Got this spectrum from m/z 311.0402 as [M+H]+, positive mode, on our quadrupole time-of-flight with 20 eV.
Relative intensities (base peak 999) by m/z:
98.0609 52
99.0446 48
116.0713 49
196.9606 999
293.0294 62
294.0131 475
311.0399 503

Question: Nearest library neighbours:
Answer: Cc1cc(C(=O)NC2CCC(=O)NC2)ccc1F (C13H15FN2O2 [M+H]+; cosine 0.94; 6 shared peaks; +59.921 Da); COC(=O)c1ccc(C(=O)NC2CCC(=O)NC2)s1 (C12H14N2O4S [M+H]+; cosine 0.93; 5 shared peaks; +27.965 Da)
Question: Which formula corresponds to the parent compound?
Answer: C13H15BrN2O2
Question: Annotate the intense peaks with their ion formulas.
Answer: 294.0131 C13H13BrNO2+, 293.0294 C13H14BrN2O+, 196.9606 C8H6BrO+, 98.0609 C5H8NO+
Question: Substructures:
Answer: amide; lactam; benzene ring; aryl bromide
Question: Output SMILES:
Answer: Cc1cc(Br)cc(C(=O)NC2CCC(=O)NC2)c1
Question: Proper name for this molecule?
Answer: 3-bromo-5-methyl-N-(6-oxopiperidin-3-yl)benzamide
